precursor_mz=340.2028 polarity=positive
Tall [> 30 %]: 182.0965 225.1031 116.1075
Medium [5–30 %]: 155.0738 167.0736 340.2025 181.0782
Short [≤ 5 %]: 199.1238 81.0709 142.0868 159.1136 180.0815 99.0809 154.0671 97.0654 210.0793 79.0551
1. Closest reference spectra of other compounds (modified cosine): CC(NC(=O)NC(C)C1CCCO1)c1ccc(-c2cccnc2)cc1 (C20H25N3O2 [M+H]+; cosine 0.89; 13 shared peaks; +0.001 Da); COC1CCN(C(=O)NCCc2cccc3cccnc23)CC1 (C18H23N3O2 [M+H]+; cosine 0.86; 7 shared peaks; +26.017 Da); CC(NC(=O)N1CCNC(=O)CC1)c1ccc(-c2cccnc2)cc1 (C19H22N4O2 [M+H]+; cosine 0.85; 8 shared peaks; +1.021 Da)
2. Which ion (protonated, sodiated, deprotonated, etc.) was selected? [M+H]+
3. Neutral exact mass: 339.1947
4. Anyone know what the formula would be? C20H25N3O2
5. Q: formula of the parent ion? C20H26N3O2+
6. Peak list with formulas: 225.1031 C14H13N2O+; 182.0965 C13H12N+; 167.0736 C12H9N+; 155.0738 C11H9N+; 116.1075 C6H14NO+
7. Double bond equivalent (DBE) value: 10
8. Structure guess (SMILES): CC(NC(=O)NCCC1CCCO1)c1ccc(-c2cccnc2)cc1
9. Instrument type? Bruker timsTOF Pro 2
10. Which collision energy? stepped 20/40/60 eV
11. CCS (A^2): 198.5
